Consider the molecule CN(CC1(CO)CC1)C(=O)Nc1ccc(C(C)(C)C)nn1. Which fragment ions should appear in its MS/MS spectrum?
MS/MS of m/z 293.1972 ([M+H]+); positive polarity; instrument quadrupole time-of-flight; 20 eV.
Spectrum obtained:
116.1077: 100 <C6H14NO+>
178.0984: 97 <C9H12N3O+>
293.1984: 14 <C15H25N4O2+>
98.0971: 8 <C6H12N+>
275.1874: 2 <C15H23N4O+>
